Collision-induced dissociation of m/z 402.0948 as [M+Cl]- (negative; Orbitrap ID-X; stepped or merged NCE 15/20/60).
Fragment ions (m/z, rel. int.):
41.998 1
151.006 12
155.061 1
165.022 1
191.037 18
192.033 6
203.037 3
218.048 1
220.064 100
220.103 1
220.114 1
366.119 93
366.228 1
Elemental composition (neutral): C18H20ClF2N3O. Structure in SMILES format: O=C(C1CCC(F)(F)CC1)N1CCCC1c1nc2ccc(Cl)cc2[nH]1.
